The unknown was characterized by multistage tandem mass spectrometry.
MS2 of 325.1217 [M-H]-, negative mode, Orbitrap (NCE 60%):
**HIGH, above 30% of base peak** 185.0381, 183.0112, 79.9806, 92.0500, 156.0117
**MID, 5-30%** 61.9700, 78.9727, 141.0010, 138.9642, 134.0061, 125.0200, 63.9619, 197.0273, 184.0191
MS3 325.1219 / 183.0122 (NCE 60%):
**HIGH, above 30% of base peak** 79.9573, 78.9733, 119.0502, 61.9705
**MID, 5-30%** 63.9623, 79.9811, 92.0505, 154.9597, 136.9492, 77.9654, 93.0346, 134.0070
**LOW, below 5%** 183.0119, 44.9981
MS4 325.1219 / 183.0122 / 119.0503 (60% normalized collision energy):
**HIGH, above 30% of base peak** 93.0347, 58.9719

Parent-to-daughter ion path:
C15H21N2O4S-, minus C7H14N2O gives C8H7O3S-, minus O2S gives C8H7O-
1. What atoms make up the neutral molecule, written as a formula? C15H22N2O4S
2. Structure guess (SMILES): C1CCCC(C(O)C(=O)NCc2ccccc2S(N)(=O)=O)C1
